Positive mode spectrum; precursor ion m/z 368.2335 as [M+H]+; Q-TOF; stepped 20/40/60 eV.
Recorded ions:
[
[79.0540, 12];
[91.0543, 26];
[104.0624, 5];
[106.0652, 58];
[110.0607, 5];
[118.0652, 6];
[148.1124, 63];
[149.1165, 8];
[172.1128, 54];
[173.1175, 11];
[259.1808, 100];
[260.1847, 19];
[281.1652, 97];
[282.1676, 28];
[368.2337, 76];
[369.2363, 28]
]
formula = C22H29N3O2
groups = amide; tertiary amine; benzene ring; pyridine; piperidine
smiles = c1nccc(OC2CCN(C(C(=O)NC(C)C)c3ccccc3)CC2)c1C
